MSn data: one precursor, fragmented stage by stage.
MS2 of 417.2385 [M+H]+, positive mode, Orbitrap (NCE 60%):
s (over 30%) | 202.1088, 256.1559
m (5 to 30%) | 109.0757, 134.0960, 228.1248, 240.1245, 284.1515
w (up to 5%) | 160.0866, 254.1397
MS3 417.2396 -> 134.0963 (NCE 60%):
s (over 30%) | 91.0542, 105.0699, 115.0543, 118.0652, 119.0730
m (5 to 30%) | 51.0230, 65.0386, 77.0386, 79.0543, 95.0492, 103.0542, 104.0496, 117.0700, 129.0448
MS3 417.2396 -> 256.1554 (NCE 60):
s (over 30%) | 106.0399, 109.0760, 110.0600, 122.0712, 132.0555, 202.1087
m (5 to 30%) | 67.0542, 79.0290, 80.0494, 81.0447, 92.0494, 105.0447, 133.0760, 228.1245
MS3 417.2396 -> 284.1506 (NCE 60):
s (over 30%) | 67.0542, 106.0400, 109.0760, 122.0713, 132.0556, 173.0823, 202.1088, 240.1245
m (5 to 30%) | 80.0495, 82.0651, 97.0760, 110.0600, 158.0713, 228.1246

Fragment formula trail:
C24H29N6O+ -(C15H17N5O)-> C9H12N+
C24H29N6O+ -(C10H11NO)-> C14H18N5+
C24H29N6O+ -(C9H11N)-> C15H18N5O+
formula	C24H28N6O
smiles	Cc1cc(C)n(-c2ccnc(N3CCC(C(=O)N4CCc5ccccc5C4)CC3)n2)n1
name	2-{1-[4-(3,5-DIMETHYL-1H-PYRAZOL-1-YL)PYRIMIDIN-2-YL]PIPERIDINE-4-CARBONYL}-1,2,3,4-TETRAHYDROISOQUINOLINE
